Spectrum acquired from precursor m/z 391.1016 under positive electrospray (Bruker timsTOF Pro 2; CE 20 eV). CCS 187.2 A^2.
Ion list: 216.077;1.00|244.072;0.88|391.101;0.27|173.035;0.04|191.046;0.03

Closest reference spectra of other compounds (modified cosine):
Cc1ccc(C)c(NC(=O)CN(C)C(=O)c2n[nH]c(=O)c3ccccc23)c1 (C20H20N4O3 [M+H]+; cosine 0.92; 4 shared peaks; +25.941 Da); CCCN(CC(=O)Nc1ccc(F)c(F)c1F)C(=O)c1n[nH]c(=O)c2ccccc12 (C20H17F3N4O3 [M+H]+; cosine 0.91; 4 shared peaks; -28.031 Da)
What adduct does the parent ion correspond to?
[M+H]+
Formula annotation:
C18H13F3N4O3
Which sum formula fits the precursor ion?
C18H14F3N4O3+
For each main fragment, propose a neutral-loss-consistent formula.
244.072 C12H10N3O3+; 216.077 C11H10N3O2+; 173.035 C9H5N2O2+
Rings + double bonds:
13
Assigned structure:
CN(CC(=O)Nc1ccc(F)c(F)c1F)C(=O)c1n[nH]c(=O)c2ccccc12
